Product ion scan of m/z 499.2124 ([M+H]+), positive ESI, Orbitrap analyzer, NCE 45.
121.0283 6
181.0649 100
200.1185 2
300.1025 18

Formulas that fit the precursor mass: C32H26N4O2 (-0.9 ppm), C20H34F3N4O3PS (+2.0 ppm), C17H24F6N10O (+2.5 ppm); 164 CHNOPSFCl formulas within 5 ppm
Neutral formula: C32H26N4O2
What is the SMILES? Cc1nc2c([nH]1)CCN(C(=O)c1ccc(NC(=O)c3ccccc3-c3ccccc3)cc1)c1ccccc1-2
Name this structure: Conivaptan
